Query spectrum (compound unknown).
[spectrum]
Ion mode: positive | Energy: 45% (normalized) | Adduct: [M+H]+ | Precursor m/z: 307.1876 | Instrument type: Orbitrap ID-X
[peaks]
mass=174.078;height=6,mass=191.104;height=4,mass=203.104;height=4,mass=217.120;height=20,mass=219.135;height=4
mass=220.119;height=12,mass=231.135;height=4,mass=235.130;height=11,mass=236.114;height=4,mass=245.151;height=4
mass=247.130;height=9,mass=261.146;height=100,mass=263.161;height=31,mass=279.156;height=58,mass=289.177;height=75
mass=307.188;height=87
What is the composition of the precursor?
C14H23N6O2+
What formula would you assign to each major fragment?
289.177 C14H21N6O+, 279.156 C12H19N6O2+, 263.161 C12H19N6O+, 261.146 C12H17N6O+, 217.120 C10H13N6+
State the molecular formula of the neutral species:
C14H22N6O2
RDB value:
7
Substructures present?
alcohol; aniline nitrogen; morpholine; pyrazole; pyrimidine
Molecular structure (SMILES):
CCN(CCO)c1nc(N2CCOCC2)c2cnn(C)c2n1
